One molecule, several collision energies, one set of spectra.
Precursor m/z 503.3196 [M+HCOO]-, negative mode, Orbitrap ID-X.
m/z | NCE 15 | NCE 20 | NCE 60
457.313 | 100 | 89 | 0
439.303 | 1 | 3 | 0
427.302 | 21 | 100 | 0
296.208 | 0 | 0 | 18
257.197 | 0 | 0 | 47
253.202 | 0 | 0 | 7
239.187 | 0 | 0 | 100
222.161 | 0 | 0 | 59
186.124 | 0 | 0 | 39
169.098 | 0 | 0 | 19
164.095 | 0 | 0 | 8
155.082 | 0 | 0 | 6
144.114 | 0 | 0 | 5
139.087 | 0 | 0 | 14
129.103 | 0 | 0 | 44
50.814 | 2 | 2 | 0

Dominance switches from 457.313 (C21H41N6O5-) to 239.187 (C12H23N4O-) across the collision energy range.
{"fragments": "457.313 C21H41N6O5-; 427.302 C20H39N6O4-; 257.197 C12H25N4O2-; 239.187 C12H23N4O-; 222.161 C12H20N3O-; 186.124 C8H16N3O2-; 169.098 C8H13N2O2-; 139.087 C7H11N2O-", "formula": "C21H42N6O5", "smiles": "CC(C)CC(N)C(=O)NC(CO)C(=O)NC(CCCCN)C(=O)NC(CC(C)C)C(N)=O", "name": "LSKL, Inhibitor of Thrombospondin (TSP-1)"}
